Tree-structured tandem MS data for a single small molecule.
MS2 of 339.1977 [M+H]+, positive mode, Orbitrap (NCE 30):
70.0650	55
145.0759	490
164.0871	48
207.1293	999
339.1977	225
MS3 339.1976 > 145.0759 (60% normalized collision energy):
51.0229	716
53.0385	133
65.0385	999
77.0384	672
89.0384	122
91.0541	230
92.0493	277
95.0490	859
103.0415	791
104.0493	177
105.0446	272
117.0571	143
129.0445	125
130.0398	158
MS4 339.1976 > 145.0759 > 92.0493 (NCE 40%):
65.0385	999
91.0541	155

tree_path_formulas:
C20H24FN4+ -(C11H15FN2)-> C9H9N2+ -(C3H3N)-> C6H6N+
1. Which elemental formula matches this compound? C20H23FN4
2. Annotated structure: Cn1c(CN2CCN(Cc3cccc(F)c3)CC2)nc2ccccc21
